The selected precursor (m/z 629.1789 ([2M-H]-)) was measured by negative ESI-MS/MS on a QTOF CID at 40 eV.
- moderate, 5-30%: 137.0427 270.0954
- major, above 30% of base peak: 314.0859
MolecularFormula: C17H17NO3S. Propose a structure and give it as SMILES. Cc1ccc(C2CC2C(=O)NCc2cccc(C(=O)O)c2)s1. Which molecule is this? 3-({[2-(5-methylthiophen-2-yl)cyclopropyl]formamido}methyl)benzoic acid.
